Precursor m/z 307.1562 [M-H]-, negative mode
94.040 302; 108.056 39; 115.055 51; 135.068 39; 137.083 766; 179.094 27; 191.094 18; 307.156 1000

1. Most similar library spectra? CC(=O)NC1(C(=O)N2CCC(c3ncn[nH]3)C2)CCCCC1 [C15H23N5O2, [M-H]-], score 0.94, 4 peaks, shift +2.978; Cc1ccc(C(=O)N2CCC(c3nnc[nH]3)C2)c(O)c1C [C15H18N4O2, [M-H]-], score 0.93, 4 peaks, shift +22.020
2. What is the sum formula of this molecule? C18H20N4O
3. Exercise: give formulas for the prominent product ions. 137.083 C6H9N4-, 115.055 C9H7-, 94.040 C4H4N3-
4. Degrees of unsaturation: 11
5. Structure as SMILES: O=C(C1CC12CCc1ccccc12)N1CCC(c2nnc[nH]2)C1
6. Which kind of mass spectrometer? Bruker timsTOF Pro 2
7. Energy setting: stepped 20/40/60 eV
8. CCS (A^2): 196.3
